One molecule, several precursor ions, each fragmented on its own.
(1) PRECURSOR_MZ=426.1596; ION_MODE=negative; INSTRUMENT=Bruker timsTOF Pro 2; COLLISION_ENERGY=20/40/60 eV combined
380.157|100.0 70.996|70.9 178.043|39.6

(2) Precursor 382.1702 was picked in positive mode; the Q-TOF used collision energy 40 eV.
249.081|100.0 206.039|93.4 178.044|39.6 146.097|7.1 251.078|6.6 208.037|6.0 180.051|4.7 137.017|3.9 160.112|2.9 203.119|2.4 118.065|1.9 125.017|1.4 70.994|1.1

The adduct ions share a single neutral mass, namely 381.1614 from 426.1596 as [M+HCOO]-, 381.1629 from 382.1702 as [M+H]+.
{"formula": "C20H23N5OS", "fragments": "from the [M+H]+ precursor, 249.081 C11H13N4OS+, 206.039 C9H8N3OS+, 178.044 C8H8N3S+, 146.097 C10H12N+, 137.017 C6H5N2S+", "smiles": "Cc1nc(-c2cnn(C)c2)sc1C(=O)NCCN1c2ccccc2CC1C"}
